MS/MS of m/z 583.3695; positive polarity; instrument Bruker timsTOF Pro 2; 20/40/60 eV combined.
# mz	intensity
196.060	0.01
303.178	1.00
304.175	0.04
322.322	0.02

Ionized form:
[2M+Na]+
Monoisotopic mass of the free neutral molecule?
280.1899
What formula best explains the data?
C14H24N4O2
